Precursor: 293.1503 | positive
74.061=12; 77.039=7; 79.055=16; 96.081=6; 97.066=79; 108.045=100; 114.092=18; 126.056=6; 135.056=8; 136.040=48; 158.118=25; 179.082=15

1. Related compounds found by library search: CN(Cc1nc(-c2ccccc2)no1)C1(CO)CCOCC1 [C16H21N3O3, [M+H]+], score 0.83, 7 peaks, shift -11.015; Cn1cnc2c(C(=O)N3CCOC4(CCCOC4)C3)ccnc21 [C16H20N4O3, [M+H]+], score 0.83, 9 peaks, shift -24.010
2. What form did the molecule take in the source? [M+H]+
3. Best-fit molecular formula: C15H20N2O4
4. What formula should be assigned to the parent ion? C15H21N2O4+
5. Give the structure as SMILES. Cc1cnc(C(=O)N2CCOC3(CCCOC3)C2)c(O)c1
6. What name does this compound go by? 2-{1,8-dioxa-4-azaspiro[5.5]undecane-4-carbonyl}-5-methylpyridin-3-ol
7. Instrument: Bruker timsTOF Pro 2
8. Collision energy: 40 eV
9. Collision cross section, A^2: 160.6
